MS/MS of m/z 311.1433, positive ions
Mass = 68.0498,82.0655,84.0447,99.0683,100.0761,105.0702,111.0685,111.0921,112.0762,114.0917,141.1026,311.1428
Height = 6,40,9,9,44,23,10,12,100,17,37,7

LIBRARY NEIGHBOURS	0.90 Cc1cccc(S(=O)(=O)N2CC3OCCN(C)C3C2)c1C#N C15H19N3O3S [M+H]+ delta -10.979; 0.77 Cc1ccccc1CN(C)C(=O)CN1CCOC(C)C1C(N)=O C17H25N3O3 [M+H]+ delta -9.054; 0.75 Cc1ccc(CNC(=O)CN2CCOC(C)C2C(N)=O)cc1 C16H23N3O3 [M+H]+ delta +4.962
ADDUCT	[M+H]+
FORMULA	C15H22N2O3S
DIAGNOSTIC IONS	100.0761 = methylene-morpholinium
SMILES	CCc1ccccc1S(=O)(=O)N1CC2OCCN(C)C2C1
INSTRUMENT	Bruker timsTOF Pro 2
COLLISION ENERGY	40 eV
CCS	174.2
